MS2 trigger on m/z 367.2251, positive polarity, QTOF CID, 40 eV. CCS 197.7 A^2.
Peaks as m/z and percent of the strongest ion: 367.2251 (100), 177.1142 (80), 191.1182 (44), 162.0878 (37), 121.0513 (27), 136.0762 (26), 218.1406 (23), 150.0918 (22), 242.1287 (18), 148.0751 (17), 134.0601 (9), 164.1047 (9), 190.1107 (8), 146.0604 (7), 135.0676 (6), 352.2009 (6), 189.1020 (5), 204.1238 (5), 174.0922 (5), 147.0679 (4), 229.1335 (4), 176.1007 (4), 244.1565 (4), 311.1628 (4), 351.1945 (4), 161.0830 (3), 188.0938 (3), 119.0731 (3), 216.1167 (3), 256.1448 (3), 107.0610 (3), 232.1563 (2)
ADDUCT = [M+H]+
FORMULA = C20H26N6O
SMILES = c1(N2CCN(c3cccc(OC)c3)CC2)ccc2nnc(C(C)(C)C)n2n1
